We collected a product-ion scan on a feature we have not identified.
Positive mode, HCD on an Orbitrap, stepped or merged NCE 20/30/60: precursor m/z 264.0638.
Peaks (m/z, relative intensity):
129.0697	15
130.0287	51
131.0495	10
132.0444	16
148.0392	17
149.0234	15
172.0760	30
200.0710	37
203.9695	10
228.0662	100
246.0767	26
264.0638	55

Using [M+Na]+, the arithmetic 264.0638 - 22.9892 gives 241.0746 Da for M.
Within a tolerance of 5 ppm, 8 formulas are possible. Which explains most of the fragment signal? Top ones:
C7H11N7OS 0.0 ppm, 75%
C7H17ClN3O2P -0.5 ppm, 87%
C6H13ClFN5O2 +1.7 ppm, 84%
C14H11NO3 +2.8 ppm, 89%
Going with C14H11NO3 here - most fragments fit it, +2.8 ppm off, RDBE 10.
Taking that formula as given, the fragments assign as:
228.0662 C13H10NO3+, loss of CHNa
200.0710 C12H10NO2+, loss of C2HNaO
172.0760 C11H10NO+, loss of C3HNaO2
149.0234 C8H5O3+, loss of C6H6NNa
148.0392 C8H6NO2+, loss of C6H5NaO
Final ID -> CC1(C)C(=O)NC2=C1C(=O)C(=O)c1ccccc12 | C14H11NO3
